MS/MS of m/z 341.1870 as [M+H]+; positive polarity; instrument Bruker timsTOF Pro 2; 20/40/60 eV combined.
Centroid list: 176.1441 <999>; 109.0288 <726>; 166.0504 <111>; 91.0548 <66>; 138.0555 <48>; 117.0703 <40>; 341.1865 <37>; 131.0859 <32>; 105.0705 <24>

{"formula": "C20H24N2O3", "smiles": "Cc1occc1C(=O)NCC(=O)N1CCCC(c2ccccc2)CC1"}
